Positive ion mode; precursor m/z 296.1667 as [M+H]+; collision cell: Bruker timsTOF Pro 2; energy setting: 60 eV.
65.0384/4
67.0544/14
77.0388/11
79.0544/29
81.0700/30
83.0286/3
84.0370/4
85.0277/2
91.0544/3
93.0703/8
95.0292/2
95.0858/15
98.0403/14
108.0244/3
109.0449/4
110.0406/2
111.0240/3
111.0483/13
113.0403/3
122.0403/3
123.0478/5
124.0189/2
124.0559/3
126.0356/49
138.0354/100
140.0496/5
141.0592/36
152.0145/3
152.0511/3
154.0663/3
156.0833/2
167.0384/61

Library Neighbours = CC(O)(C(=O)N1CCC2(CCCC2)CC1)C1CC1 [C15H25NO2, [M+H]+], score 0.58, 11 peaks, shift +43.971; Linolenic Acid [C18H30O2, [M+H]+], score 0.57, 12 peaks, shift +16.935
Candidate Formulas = C16H22FNO3 (+3.6 ppm), C14H19F2N5 (-4.8 ppm), C9H25N7S2 (-6.3 ppm), C11H23ClFN5O (+6.5 ppm); 17 CHNOPSFCl formulas within 10 ppm
Formula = C16H22FNO3
Precursor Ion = C16H23FNO3+
Fragments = 167.0384 C8H6FNO2+, 141.0592 C7H8FNO+, 138.0354 C7H5FNO+
Smiles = COc1cc(F)ccc1N(C)C(=O)CCC1CCC(C)O1
